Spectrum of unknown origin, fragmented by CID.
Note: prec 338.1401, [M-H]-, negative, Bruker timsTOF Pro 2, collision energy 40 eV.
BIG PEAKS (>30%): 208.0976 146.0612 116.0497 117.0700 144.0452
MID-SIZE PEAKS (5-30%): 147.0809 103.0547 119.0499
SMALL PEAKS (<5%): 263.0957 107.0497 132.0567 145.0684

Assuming [M-H]-, what neutral mass results? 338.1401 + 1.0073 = 339.1474 Da.
Against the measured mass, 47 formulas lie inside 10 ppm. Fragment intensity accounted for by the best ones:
C20H21NO4 +0.9 ppm, 100%
C13H21N7O2S -1.1 ppm, 100%
C17H22FNO5 -2.4 ppm, 100%
C15H22ClN5O2 +3.5 ppm, 100%
C14H22N5O3P +4.0 ppm, 100%
Candidate C20H21NO4 preferred (+0.9 ppm, RDBE 11); candidates such as C13H21N7O2S achieve the same coverage only with more heteroatom kinds.
Fragments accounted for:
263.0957 C17H13NO2-, loss of C3H7O2
208.0976 C11H14NO3-, loss of C9H6O
147.0809 C10H11O-, loss of C10H9NO3
146.0612 C9H8NO-, loss of C11H12O3
144.0452 C9H6NO-, loss of C11H14O3
119.0499 C8H7O-, loss of C12H13NO3
117.0700 C9H9-, loss of C11H11NO4
116.0497 C8H6N-, loss of C12H14O4
103.0547 C8H7-, loss of C12H13NO4
Rough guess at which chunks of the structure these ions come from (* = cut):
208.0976 *NC(C)(CC(=O)O)c1cccc(OC)c1
147.0809 *CC(*)(C)c1cccc(OC)c1
146.0612 *NC(=O)C1Cc2ccccc21
144.0452 *NC(=O)C1Cc2ccccc21
Spectrum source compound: COc1cccc(C(C)(CC(=O)O)NC(=O)C2Cc3ccccc32)c1, C20H21NO4.
